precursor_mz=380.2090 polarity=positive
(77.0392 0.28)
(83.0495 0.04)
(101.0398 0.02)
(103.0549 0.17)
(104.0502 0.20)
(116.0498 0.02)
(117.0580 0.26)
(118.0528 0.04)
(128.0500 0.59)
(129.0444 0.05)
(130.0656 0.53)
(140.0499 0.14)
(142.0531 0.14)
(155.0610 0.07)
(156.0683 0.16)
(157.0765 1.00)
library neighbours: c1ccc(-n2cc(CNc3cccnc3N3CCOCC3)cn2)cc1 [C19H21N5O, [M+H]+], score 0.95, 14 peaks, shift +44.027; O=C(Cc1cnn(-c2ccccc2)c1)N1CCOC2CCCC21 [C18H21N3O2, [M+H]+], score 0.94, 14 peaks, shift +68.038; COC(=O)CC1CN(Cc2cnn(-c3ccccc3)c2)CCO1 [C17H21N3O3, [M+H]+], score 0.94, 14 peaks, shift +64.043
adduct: [M+H]+
neutral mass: 379.2008
candidate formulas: C21H25N5O2 (+2.4 ppm), C21H33NOS2 (+3.6 ppm), C18H31F2NO3S (+6.5 ppm); 43 CHNOPSFCl formulas within 10 ppm
formula: C21H25N5O2
precursor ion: C21H26N5O2+
fragments: 157.0765 C10H9N2+; 156.0683 C10H8N2+; 155.0610 C10H7N2+; 142.0531 C9H6N2+; 140.0499 C10H6N+; 128.0500 C9H6N+; 83.0495 C5H7O+; 77.0392 C6H5+
diagnostic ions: 77.0392 = phenyl
smiles: CC(C(=O)Nc1ccnn1Cc1cnn(-c2ccccc2)c1)C1CCOCC1
instrument: Bruker timsTOF Pro 2
collision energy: 60 eV
ccs: 189.8
